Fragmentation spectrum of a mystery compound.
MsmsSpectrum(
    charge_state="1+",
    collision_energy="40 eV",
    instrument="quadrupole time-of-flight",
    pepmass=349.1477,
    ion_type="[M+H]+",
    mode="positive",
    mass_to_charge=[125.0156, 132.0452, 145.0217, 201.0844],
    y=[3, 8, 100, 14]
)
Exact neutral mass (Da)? 348.1398
Determine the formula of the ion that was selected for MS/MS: C17H19F2N4O2+
Major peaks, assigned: 201.0844 C9H11F2N2O+, 145.0217 C5H3F2N2O+
Propose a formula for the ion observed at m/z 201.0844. C9H11F2N2O+
m/z 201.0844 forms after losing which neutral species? C8H8N2O
Best-fit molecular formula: C17H18F2N4O2
Ring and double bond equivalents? 10
Which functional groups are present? amide; benzene ring; pyrazole
Resolved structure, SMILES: CC(C)Cn1ncc(C(=O)NCc2nc3ccccc3o2)c1C(F)F
